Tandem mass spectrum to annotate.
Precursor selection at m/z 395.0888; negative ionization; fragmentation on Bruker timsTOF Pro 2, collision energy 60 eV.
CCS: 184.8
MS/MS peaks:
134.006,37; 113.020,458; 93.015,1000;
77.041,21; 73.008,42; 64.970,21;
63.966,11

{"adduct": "[M-H]-", "formula": "C18H18F2N2O4S", "smiles": "O=C(NCc1ccccc1S(=O)(=O)N1CCOCC1)c1cc(F)ccc1F"}
